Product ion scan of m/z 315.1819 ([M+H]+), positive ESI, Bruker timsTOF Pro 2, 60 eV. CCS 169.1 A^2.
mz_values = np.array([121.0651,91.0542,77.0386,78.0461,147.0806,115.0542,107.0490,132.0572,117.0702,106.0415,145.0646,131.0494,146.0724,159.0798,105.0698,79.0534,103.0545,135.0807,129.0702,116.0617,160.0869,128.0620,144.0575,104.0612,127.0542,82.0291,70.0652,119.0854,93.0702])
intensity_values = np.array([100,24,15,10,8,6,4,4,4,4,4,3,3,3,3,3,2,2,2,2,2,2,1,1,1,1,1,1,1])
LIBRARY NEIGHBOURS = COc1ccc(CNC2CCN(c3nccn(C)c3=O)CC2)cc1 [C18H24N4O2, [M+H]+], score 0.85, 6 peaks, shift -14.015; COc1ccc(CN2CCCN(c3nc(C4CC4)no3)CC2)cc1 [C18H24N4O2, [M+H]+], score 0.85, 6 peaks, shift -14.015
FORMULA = C17H22N4O2
FRAGMENTS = 121.0651 C8H9O+, 91.0542 C7H7+, 77.0386 C6H5+
SMILES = COc1ccc(CC2CCCN(C(=O)c3cnnn3C)C2)cc1
